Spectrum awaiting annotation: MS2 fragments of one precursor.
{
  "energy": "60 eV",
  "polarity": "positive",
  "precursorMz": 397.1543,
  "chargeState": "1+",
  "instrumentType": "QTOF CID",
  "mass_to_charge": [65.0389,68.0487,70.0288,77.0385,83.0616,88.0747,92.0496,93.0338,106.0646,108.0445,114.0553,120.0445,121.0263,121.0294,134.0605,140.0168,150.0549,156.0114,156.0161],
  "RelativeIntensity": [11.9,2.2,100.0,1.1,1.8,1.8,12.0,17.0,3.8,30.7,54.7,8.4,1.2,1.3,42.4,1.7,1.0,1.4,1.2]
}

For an [M+H]+ ion, the uncharged species has mass 397.1543 - 1.0073 = 396.1470 Da.
137 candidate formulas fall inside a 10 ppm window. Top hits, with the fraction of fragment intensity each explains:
C15H18F2N8O3 +0.1 ppm, 100%
C17H21F5N2O3 -0.5 ppm, 100%
C17H24N4O5S +0.7 ppm, 100%
C20H20F4N2O2 +2.4 ppm, 100%
Spectrum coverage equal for C17H24N4O5S and C15H18F2N8O3. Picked C17H24N4O5S, +0.7 ppm, RDBE 8.
Consistent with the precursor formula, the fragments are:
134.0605 C8H8NO+, loss of C9H17N3O4S
120.0445 C7H6NO+, loss of C10H19N3O4S
114.0553 C5H8NO2+, loss of C12H17N3O3S
108.0445 C6H6NO+, loss of C11H19N3O4S
106.0646 C7H8N+, loss of C10H17N3O5S
92.0496 C6H6N+, loss of C11H19N3O5S
70.0288 C3H4NO+, loss of C14H21N3O4S
Pieces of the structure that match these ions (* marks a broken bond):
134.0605 *c1ccc(NC(C)=O)cc1
120.0445 *C(=O)Nc1ccc(*)cc1
114.0553 *C(=O)N1CCOCC1
92.0496 *Nc1ccc(*)cc1
Correct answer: CC(=O)Nc1ccc(S(=O)(=O)N2CCN(C(=O)N3CCOCC3)CC2)cc1 with formula C17H24N4O5S
Other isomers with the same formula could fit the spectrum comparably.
